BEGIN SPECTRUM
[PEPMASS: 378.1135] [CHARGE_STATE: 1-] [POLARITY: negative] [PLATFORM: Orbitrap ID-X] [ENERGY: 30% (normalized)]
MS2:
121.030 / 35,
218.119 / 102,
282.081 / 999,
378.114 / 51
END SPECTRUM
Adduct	[M-H]-
Formula	C17H21N3O5S
Smiles	Cc1cc(NS(=O)(=O)c2cccc(C(=O)N3CCOCC(C)C3)c2)no1
